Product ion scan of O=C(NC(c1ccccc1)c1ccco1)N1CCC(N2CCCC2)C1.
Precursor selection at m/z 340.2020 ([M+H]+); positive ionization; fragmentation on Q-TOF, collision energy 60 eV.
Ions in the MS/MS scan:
[115.0545,92] | [127.0547,388] C10H7+ | [128.0628,999] C10H8+ | [157.0653,569] C11H9O+
CCS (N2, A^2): 262.4
